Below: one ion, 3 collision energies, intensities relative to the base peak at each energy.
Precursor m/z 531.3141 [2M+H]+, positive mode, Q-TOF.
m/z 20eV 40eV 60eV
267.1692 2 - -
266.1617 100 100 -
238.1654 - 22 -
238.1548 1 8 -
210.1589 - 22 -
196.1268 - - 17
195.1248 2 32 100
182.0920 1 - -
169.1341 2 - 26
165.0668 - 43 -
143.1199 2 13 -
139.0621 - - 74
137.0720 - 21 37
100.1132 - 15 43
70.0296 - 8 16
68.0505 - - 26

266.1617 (C12H20N5O2+) rules the low-energy spectrum, and 195.1248 (C9H15N4O+) rules the high-energy one.
{"formula": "C12H19N5O2", "smiles": "CC(C)CN1CCN(C(=O)c2c[nH]nn2)C(C)C1=O"}
